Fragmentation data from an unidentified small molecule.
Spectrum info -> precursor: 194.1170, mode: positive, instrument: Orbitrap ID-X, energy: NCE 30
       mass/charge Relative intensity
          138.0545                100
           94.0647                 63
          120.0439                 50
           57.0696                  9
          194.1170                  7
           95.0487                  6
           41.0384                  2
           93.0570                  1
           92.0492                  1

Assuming [M+H]+, what neutral mass results? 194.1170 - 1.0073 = 193.1097 Da.
Within 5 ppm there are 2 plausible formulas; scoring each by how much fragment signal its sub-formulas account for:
C6H16ClN5 +1.6 ppm, 26%
C11H15NO2 -2.9 ppm, 100%
For C11H15NO2, m/z 95.0487 corresponds to C6H7O+; C6H16ClN5 offers no such fragment.
Formula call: C11H15NO2 | -2.9 ppm | RDBE 5
Sub-formulas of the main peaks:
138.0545 C7H8NO2+, loss of butene (C4H8)
120.0439 C7H6NO+, loss of C4H10O
95.0487 C6H7O+, loss of C5H9NO
94.0647 C6H8N+, loss of C5H8O2
57.0696 C4H9+, loss of C7H7NO2; butyl cation
Here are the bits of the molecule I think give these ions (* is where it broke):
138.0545 *OC(=O)c1ccc(N)cc1
120.0439 *C(=O)c1ccc(N)cc1
94.0647 *c1ccc(N)cc1
57.0696 *CCCC
We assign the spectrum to Butyl 4-aminobenzoate, formula C11H15NO2, SMILES CCCCOC(=O)c1ccc(N)cc1.
